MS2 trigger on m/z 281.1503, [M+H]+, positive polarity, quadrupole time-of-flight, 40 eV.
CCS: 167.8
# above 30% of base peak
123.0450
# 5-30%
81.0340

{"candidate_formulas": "C14H20N2O4 (+2.6 ppm), C12H25FN2S2 (-4.6 ppm), C15H21FN2S (+7.4 ppm); 19 CHNOPSFCl formulas within 10 ppm", "formula": "C14H20N2O4", "groups": "amide; furan", "smiles": "Cc1oc(C)cc1C(=O)NCC(=O)NC1(C)CCOC1"}
